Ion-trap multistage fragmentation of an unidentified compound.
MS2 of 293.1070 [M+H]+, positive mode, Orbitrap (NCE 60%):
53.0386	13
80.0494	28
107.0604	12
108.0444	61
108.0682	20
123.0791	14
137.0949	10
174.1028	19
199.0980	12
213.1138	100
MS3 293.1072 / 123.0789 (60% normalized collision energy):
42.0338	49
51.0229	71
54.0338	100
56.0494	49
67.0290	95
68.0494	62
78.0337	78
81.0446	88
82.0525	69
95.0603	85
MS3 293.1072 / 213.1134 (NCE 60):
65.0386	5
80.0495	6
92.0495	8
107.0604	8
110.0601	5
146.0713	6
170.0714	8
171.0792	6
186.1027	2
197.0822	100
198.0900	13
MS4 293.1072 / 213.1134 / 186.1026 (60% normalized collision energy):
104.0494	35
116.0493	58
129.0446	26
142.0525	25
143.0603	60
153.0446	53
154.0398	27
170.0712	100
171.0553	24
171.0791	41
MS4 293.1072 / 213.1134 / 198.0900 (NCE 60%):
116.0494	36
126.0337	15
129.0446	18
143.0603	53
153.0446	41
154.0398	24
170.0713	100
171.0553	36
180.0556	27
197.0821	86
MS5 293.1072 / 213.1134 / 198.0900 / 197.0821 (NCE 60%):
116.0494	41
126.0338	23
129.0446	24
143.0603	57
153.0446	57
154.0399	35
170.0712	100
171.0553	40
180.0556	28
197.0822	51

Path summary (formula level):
C13H17N4O2S+, minus C7H8NO2S gives C6H9N3+
C13H17N4O2S+, minus CH4O2S gives C12H13N4+, minus CHN gives C11H12N3+
C13H17N4O2S+, minus CH4O2S gives C12H13N4+, minus CH3 gives C11H10N4+, minus H gives C11H9N4+
Q: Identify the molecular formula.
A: C13H16N4O2S
Q: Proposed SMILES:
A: n1cnc(CC)cc1NCc1ccc(S(C)(=O)=O)nc1
